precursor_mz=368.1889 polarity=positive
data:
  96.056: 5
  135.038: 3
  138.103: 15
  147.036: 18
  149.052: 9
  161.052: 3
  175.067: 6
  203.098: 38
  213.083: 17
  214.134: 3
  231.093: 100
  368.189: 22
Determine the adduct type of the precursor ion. [M+H]+. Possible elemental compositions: C14H30ClN5O2S (+2.0 ppm), C20H22FN5O (+2.1 ppm), C21H31Cl2N (-4.7 ppm), C15H31ClN3O3P (+6.7 ppm), C13H27FN5O4P (+8.6 ppm); 48 CHNOPSFCl formulas within 10 ppm. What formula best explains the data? C20H22FN5O. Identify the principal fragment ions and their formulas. 231.093 C13H12FN2O+; 213.083 C13H10FN2+; 203.098 C12H12FN2+; 149.052 C8H6FN2+; 147.036 C8H4FN2+. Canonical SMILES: CC1CC1c1cc(NC(=O)C2CCN(c3ccc(C#N)cc3F)CC2)[nH]n1. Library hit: 1-(4-cyano-2-fluorophenyl)-N-[3-(2-methylcyclopropyl)-1H-pyrazol-5-yl]piperidine-4-carboxamide. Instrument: Bruker timsTOF Pro 2. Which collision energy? stepped 20/40/60 eV. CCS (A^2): 195.9.
